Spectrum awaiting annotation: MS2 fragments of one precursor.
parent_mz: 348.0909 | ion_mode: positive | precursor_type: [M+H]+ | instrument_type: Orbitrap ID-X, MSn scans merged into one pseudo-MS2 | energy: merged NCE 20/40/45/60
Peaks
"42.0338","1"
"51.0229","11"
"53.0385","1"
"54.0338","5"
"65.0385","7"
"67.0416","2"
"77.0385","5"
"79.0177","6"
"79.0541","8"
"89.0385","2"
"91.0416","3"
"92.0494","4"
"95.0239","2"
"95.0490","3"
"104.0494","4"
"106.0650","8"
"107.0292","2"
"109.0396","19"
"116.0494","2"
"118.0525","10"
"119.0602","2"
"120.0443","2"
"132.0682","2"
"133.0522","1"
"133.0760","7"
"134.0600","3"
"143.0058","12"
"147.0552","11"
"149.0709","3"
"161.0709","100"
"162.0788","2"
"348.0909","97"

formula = C17H15ClFN3O2
smiles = Cn1nccc1-c1ccc(CNC(=O)Cc2c(F)cccc2Cl)o1
